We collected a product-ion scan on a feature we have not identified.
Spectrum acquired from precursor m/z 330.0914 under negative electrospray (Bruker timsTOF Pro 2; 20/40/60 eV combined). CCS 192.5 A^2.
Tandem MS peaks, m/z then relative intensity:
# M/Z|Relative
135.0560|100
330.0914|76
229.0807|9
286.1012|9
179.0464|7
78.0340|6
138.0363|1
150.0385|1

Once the [M-H]- adduct is accounted for, M = 330.0914 + 1.0073 = 331.0987 Da.
The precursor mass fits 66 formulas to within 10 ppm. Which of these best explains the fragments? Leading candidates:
C14H19FNO5P +0.6 ppm, 100%
C16H17N3O3S -1.2 ppm, 100%
C13H15F2N3O5 +2.1 ppm, 100%
C11H12F3N7O2 -5.4 ppm, 100%
Explained-intensity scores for C16H17N3O3S and C13H15F2N3O5 are indistinguishable; the molecular formula is C16H17N3O3S (-1.2 ppm, RDBE 10).
Peak-by-peak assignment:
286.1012 C15H16N3OS-, loss of carbon dioxide (CO2)
179.0464 C8H7N2O3-, loss of C8H9NS
135.0560 C7H7N2O-, loss of C9H9NO2S
78.0340 C5H4N-, loss of C11H12N2O3S
Proposed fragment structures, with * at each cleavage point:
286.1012 *c1cccc(C(=O)N(C)C2CCCc3nc(C)sc32)n1
179.0464 *N(C)C(=O)c1cccc(C(=O)O)n1
135.0560 *c1cccc(C(=O)N(*)C)n1
78.0340 *c1cccc(*)n1
Correct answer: c1(C(=O)O)cccc(C(=O)N(C)C2CCCc3nc(C)sc32)n1 with formula C16H17N3O3S
